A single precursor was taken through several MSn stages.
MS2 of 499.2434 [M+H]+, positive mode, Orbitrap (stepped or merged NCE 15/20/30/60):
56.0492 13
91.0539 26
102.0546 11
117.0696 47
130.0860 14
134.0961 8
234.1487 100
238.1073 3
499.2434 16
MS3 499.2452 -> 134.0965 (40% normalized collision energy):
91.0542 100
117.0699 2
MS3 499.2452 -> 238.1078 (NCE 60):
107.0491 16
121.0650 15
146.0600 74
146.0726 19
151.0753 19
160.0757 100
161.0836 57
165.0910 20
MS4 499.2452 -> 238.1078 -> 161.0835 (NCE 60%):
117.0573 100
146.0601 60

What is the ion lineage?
C27H35N2O7+ -(C18H23NO7)-> C9H12N+
C27H35N2O7+ -(C15H19NO3)-> C12H16NO4+ -(C2H5O3)-> C10H11NO+
Question: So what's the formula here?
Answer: C27H34N2O7
Question: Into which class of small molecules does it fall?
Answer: Amino acids, peptides, and analogues
Question: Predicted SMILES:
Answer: CCOC(=O)C(CCc1ccccc1)NC(C)C(=O)N1Cc2cc(OC)c(OC)cc2CC1C(=O)O
Question: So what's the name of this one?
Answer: Moexipril
